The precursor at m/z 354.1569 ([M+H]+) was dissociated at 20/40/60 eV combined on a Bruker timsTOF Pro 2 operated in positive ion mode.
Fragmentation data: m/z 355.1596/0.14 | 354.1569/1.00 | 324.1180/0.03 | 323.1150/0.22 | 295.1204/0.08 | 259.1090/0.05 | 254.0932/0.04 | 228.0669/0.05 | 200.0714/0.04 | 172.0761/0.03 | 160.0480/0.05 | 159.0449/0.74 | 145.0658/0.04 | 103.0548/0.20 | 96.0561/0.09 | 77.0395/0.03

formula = C18H19N5O3
fragments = 323.1150 C17H15N4O3+; 295.1204 C16H15N4O2+; 259.1090 C14H15N2O3+; 254.0932 C14H12N3O2+; 228.0669 C13H10NO3+; 159.0449 C10H7O2+; 103.0548 C8H7+; 96.0561 C4H6N3+
diagnostic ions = 77.0395 = phenyl
smiles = CNC(=O)C1Cn2c(C)nnc2CN1C(=O)c1cc2cc(C)ccc2o1
